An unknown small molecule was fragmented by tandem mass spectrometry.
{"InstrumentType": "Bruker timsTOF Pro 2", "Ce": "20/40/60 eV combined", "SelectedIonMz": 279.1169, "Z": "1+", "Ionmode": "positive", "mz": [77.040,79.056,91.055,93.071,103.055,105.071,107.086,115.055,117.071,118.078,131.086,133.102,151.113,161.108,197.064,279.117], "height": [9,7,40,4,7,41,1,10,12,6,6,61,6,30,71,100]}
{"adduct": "[M+H]+", "fragments": "197.064 C10H13O2S+, 133.102 C10H13+, 117.071 C9H9+, 115.055 C9H7+, 77.040 C6H5+", "formula": "C14H18N2O2S", "smiles": "Cc1nccn1S(=O)(=O)c1ccc(C(C)(C)C)cc1"}
